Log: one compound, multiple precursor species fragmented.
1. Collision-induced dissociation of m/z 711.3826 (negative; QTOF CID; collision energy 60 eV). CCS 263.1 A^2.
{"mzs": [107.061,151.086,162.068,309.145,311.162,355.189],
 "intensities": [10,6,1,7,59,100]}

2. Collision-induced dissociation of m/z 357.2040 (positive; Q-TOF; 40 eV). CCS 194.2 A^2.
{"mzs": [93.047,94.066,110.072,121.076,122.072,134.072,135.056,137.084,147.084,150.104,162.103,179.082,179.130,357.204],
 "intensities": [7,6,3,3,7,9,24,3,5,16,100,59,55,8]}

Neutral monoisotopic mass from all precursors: 356.1949 from 711.3826 as [2M-H]-, 356.1967 from 357.2040 as [M+H]+.
Molecular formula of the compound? C18H24N6O2
Identify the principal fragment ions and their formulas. from the [2M-H]- precursor, 355.189 C18H23N6O2-, 311.162 C16H19N6O-, 309.145 C16H17N6O-, 151.086 C8H11N2O-, 107.061 C6H7N2-
Give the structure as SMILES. CC1Cc2c(C(=O)NCc3nnc(C4CC4)n3C3CC3)n[nH]c2C(C)O1
